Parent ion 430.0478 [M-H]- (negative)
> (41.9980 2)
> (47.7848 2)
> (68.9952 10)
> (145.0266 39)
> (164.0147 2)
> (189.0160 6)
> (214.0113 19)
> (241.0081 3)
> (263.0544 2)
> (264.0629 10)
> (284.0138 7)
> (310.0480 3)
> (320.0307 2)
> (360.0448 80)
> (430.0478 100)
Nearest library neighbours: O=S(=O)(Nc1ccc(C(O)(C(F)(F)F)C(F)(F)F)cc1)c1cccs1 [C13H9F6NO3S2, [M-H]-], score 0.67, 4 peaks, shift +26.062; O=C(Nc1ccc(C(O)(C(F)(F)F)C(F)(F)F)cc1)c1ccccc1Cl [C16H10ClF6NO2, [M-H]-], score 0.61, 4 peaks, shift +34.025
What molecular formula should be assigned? C17H10F9NO2
Can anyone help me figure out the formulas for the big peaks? 145.0266 C7H4F3-; 68.9952 CF3-
Which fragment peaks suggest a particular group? 41.9980 = cyanate
Substructures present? amide; alcohol; benzene ring; trifluoromethyl
What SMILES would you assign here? O=C(Nc1ccc(C(O)(C(F)(F)F)C(F)(F)F)cc1)c1ccc(C(F)(F)F)cc1
MS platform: Orbitrap ID-X
CE: merged NCE 20/45/60
